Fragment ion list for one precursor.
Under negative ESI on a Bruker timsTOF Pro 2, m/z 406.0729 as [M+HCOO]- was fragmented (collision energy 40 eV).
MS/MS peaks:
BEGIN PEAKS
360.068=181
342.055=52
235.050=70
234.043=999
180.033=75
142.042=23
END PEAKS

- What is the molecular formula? C18H17Cl2N3O
- Does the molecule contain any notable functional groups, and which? alcohol; aniline nitrogen; nitrile; benzene ring; pyridine; pyrrolidine; aryl chloride
- Proposed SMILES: Cc1c(Cl)cnc(N2CCC(O)(Cc3cccc(Cl)c3)C2)c1C#N
